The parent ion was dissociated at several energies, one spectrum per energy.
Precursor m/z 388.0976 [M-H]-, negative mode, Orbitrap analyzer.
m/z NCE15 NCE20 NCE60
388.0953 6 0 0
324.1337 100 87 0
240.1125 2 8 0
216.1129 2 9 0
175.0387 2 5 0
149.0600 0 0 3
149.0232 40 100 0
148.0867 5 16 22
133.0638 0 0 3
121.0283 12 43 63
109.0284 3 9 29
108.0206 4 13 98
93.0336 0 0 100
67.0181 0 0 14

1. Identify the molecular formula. C18H19N3O5S
2. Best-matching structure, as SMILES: CC1Oc2ccccc2OC1C(=O)Nc1ccc2c(c1)N(C)S(=O)(=O)N2C
